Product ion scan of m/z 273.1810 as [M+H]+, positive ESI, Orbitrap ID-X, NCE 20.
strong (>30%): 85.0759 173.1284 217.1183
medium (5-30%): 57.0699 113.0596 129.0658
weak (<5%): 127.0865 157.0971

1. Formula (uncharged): C13H24N2O4
2. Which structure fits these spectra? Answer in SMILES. CCOC(=O)CC1CN(C(=O)OC(C)(C)C)CCN1
